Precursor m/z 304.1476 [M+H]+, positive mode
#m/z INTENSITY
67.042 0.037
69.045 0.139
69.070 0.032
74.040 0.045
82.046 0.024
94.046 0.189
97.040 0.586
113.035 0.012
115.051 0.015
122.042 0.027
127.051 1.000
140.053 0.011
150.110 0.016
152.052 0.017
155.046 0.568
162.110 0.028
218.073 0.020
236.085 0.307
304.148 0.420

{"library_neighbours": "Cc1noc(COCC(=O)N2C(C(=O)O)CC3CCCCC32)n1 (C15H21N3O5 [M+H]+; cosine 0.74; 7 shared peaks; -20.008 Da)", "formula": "C13H19F2N3O3", "precursor_ion": "C13H20F2N3O3+", "smiles": "Cc1noc(COCC(=O)N(CC(F)F)CC2CCC2)n1", "instrument": "Bruker timsTOF Pro 2", "collision_energy": "stepped 20/40/60 eV", "ccs": "166.6"}
